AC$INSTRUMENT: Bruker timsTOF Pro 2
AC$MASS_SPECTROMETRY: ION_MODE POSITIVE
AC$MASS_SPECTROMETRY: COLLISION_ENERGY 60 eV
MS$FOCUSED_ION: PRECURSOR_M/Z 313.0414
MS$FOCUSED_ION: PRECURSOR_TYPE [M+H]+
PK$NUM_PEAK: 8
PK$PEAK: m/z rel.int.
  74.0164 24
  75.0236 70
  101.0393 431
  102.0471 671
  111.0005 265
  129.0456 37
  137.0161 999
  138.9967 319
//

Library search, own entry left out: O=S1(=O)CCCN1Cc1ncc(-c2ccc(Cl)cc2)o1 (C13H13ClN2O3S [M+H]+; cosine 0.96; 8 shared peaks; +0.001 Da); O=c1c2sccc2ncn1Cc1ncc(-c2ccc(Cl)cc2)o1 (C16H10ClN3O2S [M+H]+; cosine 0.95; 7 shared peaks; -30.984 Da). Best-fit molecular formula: C13H13ClN2O3S. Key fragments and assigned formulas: 138.9967 C5H3N2OS+, 75.0236 C6H3+. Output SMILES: O=S1(=O)CCCN1Cc1ncc(-c2cccc(Cl)c2)o1.
